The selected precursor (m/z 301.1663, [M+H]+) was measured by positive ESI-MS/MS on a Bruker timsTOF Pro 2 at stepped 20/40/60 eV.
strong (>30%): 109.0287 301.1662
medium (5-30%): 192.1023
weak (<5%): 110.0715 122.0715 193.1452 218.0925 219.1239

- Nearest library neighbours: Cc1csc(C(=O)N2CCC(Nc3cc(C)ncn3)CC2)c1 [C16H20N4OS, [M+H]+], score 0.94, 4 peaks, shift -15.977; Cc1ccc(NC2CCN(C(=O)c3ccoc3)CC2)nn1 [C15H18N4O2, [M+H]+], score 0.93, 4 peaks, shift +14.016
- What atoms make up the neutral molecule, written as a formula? C16H20N4O2
- Label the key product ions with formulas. 193.1452 C10H17N4+, 192.1023 C11H14NO2+, 110.0715 C5H8N3+, 109.0287 C6H5O2+
- Please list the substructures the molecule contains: amide; piperidine; furan
- Enter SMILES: Cc1ccc(NC2CCN(C(=O)c3ccoc3C)CC2)nn1
- Compound: 6-methyl-N-[1-(2-methylfuran-3-carbonyl)piperidin-4-yl]pyridazin-3-amine
